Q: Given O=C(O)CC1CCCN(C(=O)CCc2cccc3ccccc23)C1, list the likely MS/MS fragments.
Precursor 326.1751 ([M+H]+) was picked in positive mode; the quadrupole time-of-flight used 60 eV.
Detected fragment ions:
**ABUNDANT, above 30% of base peak** 141.071 [C11H9+]
**LESS ABUNDANT, 5-30%** 115.055, 126.092 [C7H12NO+], 155.086 [C12H11+]
**LOW ABUNDANCE, below 5%** 108.081 [C7H10N+], 153.070 [C12H9+], 80.050 [C5H6N+]
Ion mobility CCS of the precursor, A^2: 175.7
